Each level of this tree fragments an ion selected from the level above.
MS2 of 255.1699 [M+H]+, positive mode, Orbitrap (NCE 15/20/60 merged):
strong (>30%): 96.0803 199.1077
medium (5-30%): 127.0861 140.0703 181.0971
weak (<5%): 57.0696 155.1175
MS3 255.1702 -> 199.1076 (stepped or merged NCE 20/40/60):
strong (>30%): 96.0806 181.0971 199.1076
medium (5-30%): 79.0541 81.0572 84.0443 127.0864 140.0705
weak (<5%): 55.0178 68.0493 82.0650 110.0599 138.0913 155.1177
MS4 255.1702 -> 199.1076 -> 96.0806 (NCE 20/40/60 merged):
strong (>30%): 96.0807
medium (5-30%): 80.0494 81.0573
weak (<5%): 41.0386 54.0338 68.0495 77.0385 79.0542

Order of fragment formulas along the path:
C13H23N2O3+ -(C4H8)-> C9H15N2O3+ -(C3H5NO3)-> C6H10N+
1. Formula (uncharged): C13H22N2O3
2. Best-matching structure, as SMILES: CC(C)(C)OC(=O)N1CCCC2(CCC(=O)N2)C1
